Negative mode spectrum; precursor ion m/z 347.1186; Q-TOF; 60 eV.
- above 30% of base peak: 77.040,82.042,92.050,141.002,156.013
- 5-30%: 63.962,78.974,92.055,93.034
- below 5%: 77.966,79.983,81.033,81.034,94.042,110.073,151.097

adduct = [M-H]-
formula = C16H20N4O3S
precursor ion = C16H19N4O3S-
fragments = 156.013 C6H6NO2S-; 141.002 C6H5O2S-; 82.042 C3H4N3-; 77.040 C6H5-; 63.962 O2S-
smiles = n1(CC)nccc1N1CCCC(NS(=O)(=O)c2ccccc2)C1=O
